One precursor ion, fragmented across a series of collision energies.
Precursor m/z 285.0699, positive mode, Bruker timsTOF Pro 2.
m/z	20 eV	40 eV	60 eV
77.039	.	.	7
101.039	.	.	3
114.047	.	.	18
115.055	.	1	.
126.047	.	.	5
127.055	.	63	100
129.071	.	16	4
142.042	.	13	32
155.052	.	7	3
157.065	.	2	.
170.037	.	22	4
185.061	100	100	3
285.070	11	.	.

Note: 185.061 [C12H9O2+] is the top peak at low CE, replaced by 127.055 [C10H7+] once the energy is high.
adduct	[M+H]+
formula	C15H12N2O2S
smiles	COc1cc2ccccc2cc1C(=O)Nc1nccs1
